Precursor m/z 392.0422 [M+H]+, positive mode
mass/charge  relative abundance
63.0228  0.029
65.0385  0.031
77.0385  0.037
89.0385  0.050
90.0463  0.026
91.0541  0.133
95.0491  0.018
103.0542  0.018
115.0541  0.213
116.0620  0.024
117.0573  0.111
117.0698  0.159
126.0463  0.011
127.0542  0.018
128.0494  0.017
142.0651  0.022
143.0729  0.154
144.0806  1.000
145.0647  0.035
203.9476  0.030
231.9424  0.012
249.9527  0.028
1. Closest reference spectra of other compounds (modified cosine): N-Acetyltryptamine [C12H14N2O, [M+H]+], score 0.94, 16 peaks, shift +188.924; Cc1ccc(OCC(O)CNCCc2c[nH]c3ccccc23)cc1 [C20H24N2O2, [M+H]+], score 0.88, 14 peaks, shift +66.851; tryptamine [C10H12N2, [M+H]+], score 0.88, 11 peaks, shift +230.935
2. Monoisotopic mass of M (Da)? 391.0354
3. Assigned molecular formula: C17H18BrN3OS
4. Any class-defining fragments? 77.0385 = phenyl
5. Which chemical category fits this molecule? Organoheterocyclic compounds > Indoles and derivatives > Indoles
6. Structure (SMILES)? c12ccccc1c(CCNC(=O)c1nc(Br)sc1C(C)C)c[nH]2
7. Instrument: Orbitrap ID-X, MSn scans merged into one pseudo-MS2
8. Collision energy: merged NCE 20/30/40/60
